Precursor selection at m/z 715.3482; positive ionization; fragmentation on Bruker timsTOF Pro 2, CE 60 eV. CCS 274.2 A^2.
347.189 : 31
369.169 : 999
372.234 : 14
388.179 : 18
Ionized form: [2M+Na]+
What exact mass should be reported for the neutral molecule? 346.1794
Candidate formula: C21H22N4O
Annotate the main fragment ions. 369.169 C21H22N4NaO+
